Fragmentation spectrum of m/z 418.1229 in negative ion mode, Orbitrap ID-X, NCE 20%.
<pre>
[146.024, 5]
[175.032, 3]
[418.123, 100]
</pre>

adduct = [M-H]-
neutral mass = 419.1304
formula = C23H21N3O3S
smiles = CC(C)CC(C(=O)Nc1nc(-c2ccccc2)cs1)N1C(=O)c2ccccc2C1=O
